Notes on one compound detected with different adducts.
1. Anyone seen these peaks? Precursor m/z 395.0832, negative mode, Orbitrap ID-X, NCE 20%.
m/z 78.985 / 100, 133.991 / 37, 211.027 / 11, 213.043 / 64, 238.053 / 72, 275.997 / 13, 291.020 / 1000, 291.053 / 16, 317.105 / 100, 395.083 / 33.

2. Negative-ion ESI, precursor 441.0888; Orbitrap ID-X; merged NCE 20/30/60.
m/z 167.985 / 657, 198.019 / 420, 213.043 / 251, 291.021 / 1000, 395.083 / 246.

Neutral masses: 396.0905 from 395.0832 as [M-H]-; 396.0906 from 441.0888 as [M+HCOO]-.
What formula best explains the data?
C18H21ClN2O4S
Write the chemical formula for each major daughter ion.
from the [M-H]- precursor, 317.105 C17H18ClN2O2-, 291.020 C10H12ClN2O4S-, 238.053 C11H12NO3S-, 213.043 C9H10ClN2O2-, 78.985 CH3O2S-
In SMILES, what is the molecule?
COc1ccc(NC(=O)CN(CCc2ccccc2)S(C)(=O)=O)cc1Cl
Record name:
N-(3-chloro-4-methoxyphenyl)-2-[(methylsulfonyl)(2-phenylethyl)amino]acetamide
